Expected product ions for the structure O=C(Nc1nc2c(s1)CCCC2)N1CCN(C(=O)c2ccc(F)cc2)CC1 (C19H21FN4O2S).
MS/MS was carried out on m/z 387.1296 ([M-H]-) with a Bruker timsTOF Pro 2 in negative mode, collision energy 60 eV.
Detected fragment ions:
m_z <- c(95.030, 111.057, 138.035, 153.049, 153.052, 164.053, 207.094)
abundance <- c(100, 3, 9, 8, 2, 4, 7)
label <- c("C6H4F-", "C5H7N2O-", NA, "C7H9N2S-", NA, "C9H7FNO-", "C11H12FN2O-")
